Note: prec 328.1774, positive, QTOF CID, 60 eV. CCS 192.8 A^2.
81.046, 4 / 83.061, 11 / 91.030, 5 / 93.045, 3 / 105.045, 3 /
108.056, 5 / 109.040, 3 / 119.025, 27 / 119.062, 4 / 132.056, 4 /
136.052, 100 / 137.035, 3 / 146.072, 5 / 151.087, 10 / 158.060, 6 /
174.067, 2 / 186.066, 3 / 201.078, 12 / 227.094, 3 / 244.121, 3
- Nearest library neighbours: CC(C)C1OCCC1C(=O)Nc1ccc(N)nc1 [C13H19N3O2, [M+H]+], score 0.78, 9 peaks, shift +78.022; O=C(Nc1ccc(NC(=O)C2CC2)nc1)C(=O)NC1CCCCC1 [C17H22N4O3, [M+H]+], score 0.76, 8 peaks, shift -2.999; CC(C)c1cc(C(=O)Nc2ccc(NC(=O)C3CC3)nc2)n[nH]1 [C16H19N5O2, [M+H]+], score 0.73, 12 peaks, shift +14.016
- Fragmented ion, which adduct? [M+H]+
- Molecular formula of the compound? C17H21N5O2
- Suggested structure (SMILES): CC(C)c1cc(C(=O)Nc2ccc(NC(=O)C3CC3)nc2)n(C)n1
